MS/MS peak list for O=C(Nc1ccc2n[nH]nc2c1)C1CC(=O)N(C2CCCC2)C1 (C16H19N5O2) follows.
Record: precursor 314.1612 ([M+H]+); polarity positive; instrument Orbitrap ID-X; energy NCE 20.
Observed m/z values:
98.0963 100 C6H12N+
107.0603 4 C6H7N2+
135.0665 20 C6H7N4+
189.0659 4
217.0722 10 C10H9N4O2+
246.0985 55 C11H12N5O2+
314.1611 25 C16H20N5O2+
